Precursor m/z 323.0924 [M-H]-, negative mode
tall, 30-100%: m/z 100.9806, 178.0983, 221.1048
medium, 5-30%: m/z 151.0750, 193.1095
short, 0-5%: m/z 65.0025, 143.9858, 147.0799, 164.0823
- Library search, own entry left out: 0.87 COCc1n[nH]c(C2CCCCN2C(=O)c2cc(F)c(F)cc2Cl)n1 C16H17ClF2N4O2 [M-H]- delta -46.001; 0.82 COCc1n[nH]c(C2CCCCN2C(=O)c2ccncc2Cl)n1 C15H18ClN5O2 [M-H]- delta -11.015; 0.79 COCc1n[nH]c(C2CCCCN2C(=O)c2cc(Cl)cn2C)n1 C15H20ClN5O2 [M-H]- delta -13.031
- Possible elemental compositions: C14H17ClN4O3 (+2.3 ppm), C12H21F5S2 (-2.5 ppm), C13H25O3PS2 (+4.3 ppm), C12H21FN2O3S2 (+5.9 ppm), C15H12N6O3 (+8.0 ppm); 71 CHNOPSFCl formulas within 10 ppm
- Deduce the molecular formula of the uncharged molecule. C14H17ClN4O3
- Main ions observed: 221.1048 C10H13N4O2-; 193.1095 C9H13N4O-; 178.0983 C9H12N3O-; 164.0823 C8H10N3O-; 100.9806 C4H2ClO-
- Substructure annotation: amide; methoxy; piperidine; furan; aryl chloride
- Compound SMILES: COCc1n[nH]c(C2CCCCN2C(=O)c2ccoc2Cl)n1
- MS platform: Bruker timsTOF Pro 2
- Collision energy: 40 eV
- Collision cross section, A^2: 174.9
